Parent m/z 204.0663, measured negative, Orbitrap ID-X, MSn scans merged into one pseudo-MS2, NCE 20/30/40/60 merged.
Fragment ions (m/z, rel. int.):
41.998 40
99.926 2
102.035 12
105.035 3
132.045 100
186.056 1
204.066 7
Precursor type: [M-H]-. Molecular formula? C11H11NO3. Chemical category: Isoindoles and derivatives. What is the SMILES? O=C(O)CCN1Cc2ccccc2C1=O.
